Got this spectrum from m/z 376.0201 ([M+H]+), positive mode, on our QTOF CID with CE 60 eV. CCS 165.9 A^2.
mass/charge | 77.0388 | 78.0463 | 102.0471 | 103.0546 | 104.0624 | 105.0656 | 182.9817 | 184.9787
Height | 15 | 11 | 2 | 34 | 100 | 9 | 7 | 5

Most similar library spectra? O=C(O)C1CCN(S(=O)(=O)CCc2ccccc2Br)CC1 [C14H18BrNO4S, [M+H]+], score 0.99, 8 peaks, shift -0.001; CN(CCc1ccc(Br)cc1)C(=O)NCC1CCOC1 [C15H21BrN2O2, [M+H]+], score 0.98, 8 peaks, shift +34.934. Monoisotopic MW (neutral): 375.0140. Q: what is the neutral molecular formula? C14H18BrNO4S. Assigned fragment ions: 182.9817 C8H8Br+, 104.0624 C8H8+, 103.0546 C8H7+, 78.0463 C6H6+, 77.0388 C6H5+. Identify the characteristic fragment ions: 77.0388 = phenyl. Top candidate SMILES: O=C(O)C1CCCN(S(=O)(=O)CCc2ccccc2Br)C1.
